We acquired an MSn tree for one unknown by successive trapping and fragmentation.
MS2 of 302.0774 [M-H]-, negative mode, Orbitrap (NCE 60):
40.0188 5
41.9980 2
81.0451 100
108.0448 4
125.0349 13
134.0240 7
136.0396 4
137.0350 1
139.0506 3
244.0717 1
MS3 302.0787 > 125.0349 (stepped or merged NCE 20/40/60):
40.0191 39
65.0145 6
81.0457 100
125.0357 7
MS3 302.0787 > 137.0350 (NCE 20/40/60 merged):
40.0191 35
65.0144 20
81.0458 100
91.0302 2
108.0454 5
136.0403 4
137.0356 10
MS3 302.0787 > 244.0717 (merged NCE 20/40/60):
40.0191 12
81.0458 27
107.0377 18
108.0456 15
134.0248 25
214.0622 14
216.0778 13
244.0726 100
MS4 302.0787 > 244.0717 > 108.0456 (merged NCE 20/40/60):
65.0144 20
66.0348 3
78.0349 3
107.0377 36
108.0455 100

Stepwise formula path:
C14H12N3O5- -(C9H7NO3)-> C5H5N2O2-
C14H12N3O5- -(C8H7NO3)-> C6H5N2O2-
C14H12N3O5- -(C2H2O2)-> C12H10N3O3- -(C6H4N2O2)-> C6H6NO-
Question: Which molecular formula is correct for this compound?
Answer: C14H13N3O5
Question: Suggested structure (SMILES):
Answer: c1(NC(=O)COC(=O)c2cc(C)[nH]n2)ccc2c(c1)OCO2
